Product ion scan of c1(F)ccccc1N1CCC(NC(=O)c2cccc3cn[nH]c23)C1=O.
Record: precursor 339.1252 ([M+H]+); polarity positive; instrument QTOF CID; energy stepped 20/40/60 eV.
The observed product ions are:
m/z (Th);Relative;ion
90.0347;0.19;
117.0456;0.27;
122.0411;0.03;C7H5FN+
144.0562;0.02;
145.0408;1.00;
178.0672;0.08;C10H9FNO+
321.1158;0.14;C18H14FN4O+
339.1263;0.22;C18H16FN4O2+
CCS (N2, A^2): 177.2
